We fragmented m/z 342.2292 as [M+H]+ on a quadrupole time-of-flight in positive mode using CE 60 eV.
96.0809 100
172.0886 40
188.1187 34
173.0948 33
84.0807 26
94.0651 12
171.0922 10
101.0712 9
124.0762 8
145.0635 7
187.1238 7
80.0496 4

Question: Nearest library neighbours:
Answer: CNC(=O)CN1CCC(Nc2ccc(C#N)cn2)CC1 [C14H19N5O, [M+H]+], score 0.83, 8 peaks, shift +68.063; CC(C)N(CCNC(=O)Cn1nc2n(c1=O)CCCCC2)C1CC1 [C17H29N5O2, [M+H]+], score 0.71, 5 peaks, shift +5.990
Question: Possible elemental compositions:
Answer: C19H27N5O (+1.1 ppm), C17H32N3O2P (-3.8 ppm), C13H29F2N5O3 (-5.6 ppm), C14H33FN3O3P (-7.1 ppm), C15H33ClFN3O2 (-7.6 ppm); 19 CHNOPSFCl formulas within 10 ppm
Question: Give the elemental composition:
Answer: C19H27N5O
Question: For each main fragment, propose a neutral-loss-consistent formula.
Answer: 188.1187 C11H14N3+; 172.0886 C10H10N3+; 96.0809 C6H10N+; 94.0651 C6H8N+; 84.0807 C5H10N+
Question: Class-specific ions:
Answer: 84.0807 = tetrahydropyridinium (piperidine type)
Question: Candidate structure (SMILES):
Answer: CNC(=O)CN1CCC(Nc2ncnc3ccc(C(C)C)cc23)CC1
Question: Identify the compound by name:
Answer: N-methyl-2-(4-{[6-(propan-2-yl)quinazolin-4-yl]amino}piperidin-1-yl)acetamide
